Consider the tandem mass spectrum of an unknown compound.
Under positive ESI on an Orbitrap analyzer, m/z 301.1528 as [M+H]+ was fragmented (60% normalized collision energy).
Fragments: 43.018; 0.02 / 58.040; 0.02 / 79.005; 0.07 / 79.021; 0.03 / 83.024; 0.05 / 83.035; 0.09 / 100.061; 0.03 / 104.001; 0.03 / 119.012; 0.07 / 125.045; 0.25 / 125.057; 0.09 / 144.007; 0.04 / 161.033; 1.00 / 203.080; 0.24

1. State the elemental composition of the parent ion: C12H22ClN6O+
2. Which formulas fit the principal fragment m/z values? 203.080 C6H12ClN6+; 83.024 C3H3N2O+
3. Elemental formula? C12H21ClN6O
4. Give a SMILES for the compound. C(C)(=O)NN(CCCC)c1nc(Cl)nc(NC(C)C)n1
5. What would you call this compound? Acetic acid N'-butyl-N'-(4-chloro-6-isopropylamino-[1,3,5]triazin-2-yl)-hydrazide
